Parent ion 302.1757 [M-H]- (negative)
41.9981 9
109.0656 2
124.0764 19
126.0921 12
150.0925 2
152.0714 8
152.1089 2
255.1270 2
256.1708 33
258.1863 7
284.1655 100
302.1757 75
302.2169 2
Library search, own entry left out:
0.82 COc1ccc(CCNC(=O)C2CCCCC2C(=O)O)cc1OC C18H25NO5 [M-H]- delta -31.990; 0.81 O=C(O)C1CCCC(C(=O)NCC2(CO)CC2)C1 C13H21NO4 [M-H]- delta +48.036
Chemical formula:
C18H25NO3
Are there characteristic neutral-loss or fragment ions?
41.9981 = cyanate
What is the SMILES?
CC(CCc1ccccc1)NC(=O)C1CCCCC1C(=O)O
Which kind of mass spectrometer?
Orbitrap ID-X
Collision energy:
stepped or merged NCE 20/30/60
